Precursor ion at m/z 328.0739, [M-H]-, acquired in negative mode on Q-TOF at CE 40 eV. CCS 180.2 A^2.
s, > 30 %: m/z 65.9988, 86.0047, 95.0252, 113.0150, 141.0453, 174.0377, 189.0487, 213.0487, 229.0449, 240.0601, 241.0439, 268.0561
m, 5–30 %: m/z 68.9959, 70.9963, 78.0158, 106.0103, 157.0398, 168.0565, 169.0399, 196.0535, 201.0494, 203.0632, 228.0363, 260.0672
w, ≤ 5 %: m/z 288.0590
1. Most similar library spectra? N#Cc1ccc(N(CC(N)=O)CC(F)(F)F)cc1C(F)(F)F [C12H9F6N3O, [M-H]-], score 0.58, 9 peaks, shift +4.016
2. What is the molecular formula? C14H14F3N3OS
3. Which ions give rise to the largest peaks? 240.0601 C13H10N3S-, 229.0449 C12H9N2OS-, 213.0487 C12H9N2S-, 189.0487 C10H9N2S-, 174.0377 C10H8NS-, 141.0453 C9H5N2-, 86.0047 C3HFNO-, 65.9988 C3NO-
4. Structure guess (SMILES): Cc1csc(-c2cccc(NCC(=O)NCC(F)(F)F)c2)n1
